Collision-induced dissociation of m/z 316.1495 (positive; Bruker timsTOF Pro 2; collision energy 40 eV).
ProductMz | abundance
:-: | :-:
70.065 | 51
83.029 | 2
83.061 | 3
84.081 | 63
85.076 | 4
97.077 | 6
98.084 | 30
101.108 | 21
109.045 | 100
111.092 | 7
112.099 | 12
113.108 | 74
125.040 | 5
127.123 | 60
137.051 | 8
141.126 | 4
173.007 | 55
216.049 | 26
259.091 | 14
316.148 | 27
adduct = [M+H]+
fragments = 113.108 C6H13N2+; 109.045 C7H6F+; 84.081 C5H10N+
diagnostic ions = 109.045 = fluorobenzyl
formula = C14H22FN3O2S
smiles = Cc1cc(F)ccc1S(=O)(=O)NCCN1CCN(C)CC1
